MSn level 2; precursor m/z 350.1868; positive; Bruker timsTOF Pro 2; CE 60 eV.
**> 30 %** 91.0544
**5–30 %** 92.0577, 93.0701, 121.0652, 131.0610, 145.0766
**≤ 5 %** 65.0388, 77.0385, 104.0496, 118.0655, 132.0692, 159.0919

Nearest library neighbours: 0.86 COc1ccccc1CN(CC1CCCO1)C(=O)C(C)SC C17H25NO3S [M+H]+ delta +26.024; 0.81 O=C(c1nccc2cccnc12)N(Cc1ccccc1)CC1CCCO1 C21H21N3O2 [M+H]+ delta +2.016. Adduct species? [M+H]+. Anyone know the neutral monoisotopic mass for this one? 349.1790. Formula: C21H23N3O2. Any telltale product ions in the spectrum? 91.0544 = benzyl/tropylium; 77.0385 = phenyl. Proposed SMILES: O=C(Cc1ccccc1OC)N1CCCN(c2ccccc2C#N)CC1.
